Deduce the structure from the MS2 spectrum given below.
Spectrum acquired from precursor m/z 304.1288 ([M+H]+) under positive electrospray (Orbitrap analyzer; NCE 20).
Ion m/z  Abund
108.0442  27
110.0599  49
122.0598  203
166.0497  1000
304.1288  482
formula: C15H17N3O4
groups: amide; methoxy; pyridine
smiles: COc1ccc(C(=O)NCc2cccnc2OC)c(OC)n1
name: 2,6-DIMETHOXY-N-[(2-METHOXYPYRIDIN-3-YL)METHYL]PYRIDINE-3-CARBOXAMIDE
